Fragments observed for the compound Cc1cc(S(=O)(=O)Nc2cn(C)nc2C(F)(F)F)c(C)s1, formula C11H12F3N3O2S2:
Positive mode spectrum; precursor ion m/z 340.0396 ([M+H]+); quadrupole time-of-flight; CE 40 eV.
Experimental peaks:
94.040 / 22 (C4H4N3+), 95.048 / 8, 111.027 / 19, 124.026 / 7, 127.022 / 14, 144.037 / 14, 145.045 / 20, 157.065 / 8, 158.994 / 7 (C6H7OS2+), 164.044 / 100 (C5H5F3N3+), 173.060 / 9, 174.064 / 6, 216.060 / 8, 221.042 / 14, 222.050 / 6, 236.066 / 20
CCS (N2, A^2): 170.9
